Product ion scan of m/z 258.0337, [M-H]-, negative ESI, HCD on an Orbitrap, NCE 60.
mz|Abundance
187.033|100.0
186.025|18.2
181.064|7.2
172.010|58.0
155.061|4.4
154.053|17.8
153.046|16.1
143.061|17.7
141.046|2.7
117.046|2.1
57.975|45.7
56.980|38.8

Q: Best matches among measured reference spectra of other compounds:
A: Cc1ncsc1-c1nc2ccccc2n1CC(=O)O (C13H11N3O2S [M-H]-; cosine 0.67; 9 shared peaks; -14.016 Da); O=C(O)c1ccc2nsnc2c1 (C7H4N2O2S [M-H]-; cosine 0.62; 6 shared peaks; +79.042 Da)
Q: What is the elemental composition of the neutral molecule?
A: C12H9N3O2S
Q: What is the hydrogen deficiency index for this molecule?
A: 10
Q: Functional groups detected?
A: benzene ring; imidazole; thiazole
Q: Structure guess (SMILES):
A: O=C([O-])C[n+]1c(-c2cscn2)[nH]c2ccccc21
